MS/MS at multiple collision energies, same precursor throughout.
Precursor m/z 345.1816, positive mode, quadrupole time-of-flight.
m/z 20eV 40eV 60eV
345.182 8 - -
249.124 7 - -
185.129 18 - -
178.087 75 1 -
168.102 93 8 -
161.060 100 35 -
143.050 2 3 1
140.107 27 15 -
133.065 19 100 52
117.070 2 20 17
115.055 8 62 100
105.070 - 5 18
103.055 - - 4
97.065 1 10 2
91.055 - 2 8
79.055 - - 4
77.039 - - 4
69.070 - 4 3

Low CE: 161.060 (C10H9O2+) most intense. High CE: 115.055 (C9H7+) most intense.
ADDUCT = [M+H]+
FRAGMENTS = 185.129 C9H17N2O2+, 178.087 C10H12NO2+, 168.102 C9H14NO2+, 161.060 C10H9O2+, 140.107 C8H14NO+, 133.065 C9H9O+, 117.070 C9H9+, 115.055 C9H7+
FORMULA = C19H24N2O4
SMILES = CC(NC(=O)C1CCCC1)C(=O)NC1CC(C(=O)O)c2ccccc21
NAME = 3-[2-(cyclopentylformamido)propanamido]-2,3-dihydro-1H-indene-1-carboxylic acid
